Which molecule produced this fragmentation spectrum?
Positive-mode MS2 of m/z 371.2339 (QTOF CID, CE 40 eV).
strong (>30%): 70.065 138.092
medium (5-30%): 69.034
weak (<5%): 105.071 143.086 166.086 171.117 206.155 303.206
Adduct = [M+H]+
Precursor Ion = C22H31N2O3+
Formula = C22H30N2O3
Smiles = c1cccc(C)c1C1(CNC(=O)C2CCCN2C(=O)C2CC2)CCOCC1
